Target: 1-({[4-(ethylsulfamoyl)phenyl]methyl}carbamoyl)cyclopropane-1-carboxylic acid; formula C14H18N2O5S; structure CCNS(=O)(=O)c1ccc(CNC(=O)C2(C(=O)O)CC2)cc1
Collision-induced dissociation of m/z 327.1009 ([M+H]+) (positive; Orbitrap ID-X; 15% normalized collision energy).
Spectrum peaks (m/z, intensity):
abundant (> 30 %): m/z 134.0960 198.0579 [C9H12NO2S+]
less abundant (5–30 %): m/z 327.1008 [C14H19N2O5S+] 215.0848 [C9H15N2O2S+] 309.0902 [C14H17N2O4S+]
